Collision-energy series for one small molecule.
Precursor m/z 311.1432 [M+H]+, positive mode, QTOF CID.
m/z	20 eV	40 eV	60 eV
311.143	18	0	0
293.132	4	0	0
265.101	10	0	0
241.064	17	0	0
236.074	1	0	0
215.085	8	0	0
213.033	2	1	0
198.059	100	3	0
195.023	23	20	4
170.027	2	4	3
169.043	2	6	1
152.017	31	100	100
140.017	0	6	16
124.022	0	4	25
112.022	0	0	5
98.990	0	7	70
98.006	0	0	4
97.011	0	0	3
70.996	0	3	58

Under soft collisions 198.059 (C9H12NO2S+) leads; under hard collisions 152.017 (C7H6NOS+) leads.
{"fragments": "265.101 C13H17N2O2S+; 241.064 C10H13N2O3S+; 198.059 C9H12NO2S+; 195.023 C8H7N2O2S+; 152.017 C7H6NOS+; 140.017 C6H6NOS+; 124.022 C6H6NS+", "formula": "C15H22N2O3S", "smiles": "CCOC(=O)c1nc(CCNC(=O)C(C)C2CC2)sc1C"}
